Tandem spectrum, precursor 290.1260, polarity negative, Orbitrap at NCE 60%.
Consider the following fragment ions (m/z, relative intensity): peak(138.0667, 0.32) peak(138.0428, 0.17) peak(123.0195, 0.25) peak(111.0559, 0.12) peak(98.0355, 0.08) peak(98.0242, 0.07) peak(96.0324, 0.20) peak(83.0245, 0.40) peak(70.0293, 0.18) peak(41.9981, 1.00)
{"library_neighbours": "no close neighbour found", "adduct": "[M-H]-", "neutral_mass": "291.1331", "candidate_formulas": "C13H17N5O3 (+0.5 ppm), C13H25NO2S2 (+2.1 ppm), C8H20F3N5OS (-2.7 ppm), C8H18ClN9O (+3.4 ppm); 9 CHNOPSFCl formulas within 5 ppm", "formula": "C13H17N5O3", "fragments": "138.0667 C6H8N3O-; 123.0195 C5H3N2O2-; 111.0559 C5H7N2O-; 98.0355 C3H4N3O-; 41.9981 CNO-", "smiles": "Cc1noc(C)c1NC(=O)Cn1nc2n(c1=O)CCCC2"}
